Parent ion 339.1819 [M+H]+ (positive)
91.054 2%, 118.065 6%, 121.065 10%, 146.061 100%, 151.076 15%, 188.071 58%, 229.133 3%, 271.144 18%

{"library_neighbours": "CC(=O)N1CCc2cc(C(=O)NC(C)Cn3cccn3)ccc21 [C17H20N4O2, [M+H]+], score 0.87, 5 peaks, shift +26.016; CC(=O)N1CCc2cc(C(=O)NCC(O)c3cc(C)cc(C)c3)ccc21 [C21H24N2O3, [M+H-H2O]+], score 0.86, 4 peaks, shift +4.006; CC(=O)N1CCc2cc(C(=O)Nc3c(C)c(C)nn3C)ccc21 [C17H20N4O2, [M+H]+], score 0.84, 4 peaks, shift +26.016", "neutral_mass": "338.1743", "candidate_formulas": "C19H22N4O2 (+1.0 ppm), C14H23ClN8 (+3.6 ppm), C17H27N2O3P (-3.9 ppm), C12H27FN6S2 (+7.0 ppm); 39 CHNOPSFCl formulas within 10 ppm", "formula": "C19H22N4O2", "precursor_ion": "C19H23N4O2+", "fragments": "271.144 C16H19N2O2+; 229.133 C14H17N2O+; 188.071 C11H10NO2+; 146.061 C9H8NO+; 118.065 C8H8N+", "smiles": "CC(=O)N1CCc2cc(C(=O)N3CCCC3Cn3cccn3)ccc21", "instrument": "Bruker timsTOF Pro 2", "collision_energy": "40 eV", "ccs": "186.3"}
